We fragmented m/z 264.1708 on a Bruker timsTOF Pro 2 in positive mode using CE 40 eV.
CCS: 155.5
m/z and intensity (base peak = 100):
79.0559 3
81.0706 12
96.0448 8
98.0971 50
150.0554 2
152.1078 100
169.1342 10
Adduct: [M+H]+
Neutral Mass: 263.1634
Formula: C14H21N3O2
Rdbe: 6
Smiles: NCC1CCCCN1C(=O)CCn1ccccc1=O
